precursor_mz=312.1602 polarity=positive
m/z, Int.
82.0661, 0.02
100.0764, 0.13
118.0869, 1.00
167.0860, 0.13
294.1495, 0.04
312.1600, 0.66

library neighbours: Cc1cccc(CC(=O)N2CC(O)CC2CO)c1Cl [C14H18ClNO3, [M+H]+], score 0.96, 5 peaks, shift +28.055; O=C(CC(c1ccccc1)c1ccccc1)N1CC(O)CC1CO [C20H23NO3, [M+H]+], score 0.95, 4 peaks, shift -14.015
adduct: [M+H]+
neutral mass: 311.1521
formula: C19H21NO3
groups: amide, alcohol, benzene ring, pyrrolidine
smiles: O=C(Cc1ccc(-c2ccccc2)cc1)N1CC(O)CC1CO
instrument: Bruker timsTOF Pro 2
collision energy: 20 eV
ccs: 181.6
